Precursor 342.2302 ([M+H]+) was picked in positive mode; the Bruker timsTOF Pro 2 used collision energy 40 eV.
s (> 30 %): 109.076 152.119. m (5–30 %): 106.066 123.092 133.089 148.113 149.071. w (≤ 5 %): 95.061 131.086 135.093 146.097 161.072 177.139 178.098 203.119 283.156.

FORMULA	C19H27N5O
SMILES	CC(C)Nc1cccc(CNC(=O)N2CCCc3c(cnn3C)C2)c1
